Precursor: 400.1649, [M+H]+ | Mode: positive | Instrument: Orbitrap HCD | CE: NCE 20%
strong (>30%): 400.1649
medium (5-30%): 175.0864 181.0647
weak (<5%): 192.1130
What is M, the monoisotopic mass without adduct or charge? 399.1583
Report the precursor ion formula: C24H22N3O3+
Formula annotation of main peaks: 181.0647 C13H9O+; 175.0864 C10H11N2O+
Which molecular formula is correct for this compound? C24H21N3O3
What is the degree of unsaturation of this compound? 16
What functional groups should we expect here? amide, benzene ring, furan, imidazole
Any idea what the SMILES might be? Cn1cc(-c2ccco2)nc1CCNC(=O)C1c2ccccc2Oc2ccccc21
